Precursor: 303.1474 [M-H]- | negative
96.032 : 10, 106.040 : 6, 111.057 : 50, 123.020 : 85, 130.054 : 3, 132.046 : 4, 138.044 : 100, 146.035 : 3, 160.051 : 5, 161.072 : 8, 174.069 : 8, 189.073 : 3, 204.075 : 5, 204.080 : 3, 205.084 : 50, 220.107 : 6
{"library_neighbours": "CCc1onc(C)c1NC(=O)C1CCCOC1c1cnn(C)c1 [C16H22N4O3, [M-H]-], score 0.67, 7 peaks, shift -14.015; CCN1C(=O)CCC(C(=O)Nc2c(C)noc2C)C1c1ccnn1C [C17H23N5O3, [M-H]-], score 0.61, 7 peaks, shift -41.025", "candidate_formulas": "C15H20N4O3 (+3.7 ppm), C11H24F3N2O2P (+6.3 ppm), C10H21ClN8O (+6.5 ppm), C10H20F4N4O2 (+8.0 ppm); 22 CHNOPSFCl formulas within 10 ppm", "formula": "C15H20N4O3", "groups": "amide, pyrazole", "smiles": "Cc1noc(C)c1NC(=O)C1CCCOC1c1cnn(C)c1", "name": "(2R,3R)-N-(3,5-dimethyl-1,2-oxazol-4-yl)-2-(1-methyl-1H-pyrazol-4-yl)oxane-3-carboxamide", "instrument": "Bruker timsTOF Pro 2", "collision_energy": "40 eV", "ccs": "173.1"}
